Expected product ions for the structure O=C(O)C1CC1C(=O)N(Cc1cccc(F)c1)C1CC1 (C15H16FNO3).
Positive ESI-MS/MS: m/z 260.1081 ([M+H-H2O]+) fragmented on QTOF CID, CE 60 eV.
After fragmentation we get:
Tall: 83.0292; 109.0451 [C7H6F+] | Medium: 89.0384 [C7H5+]
CCS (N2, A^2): 155.4
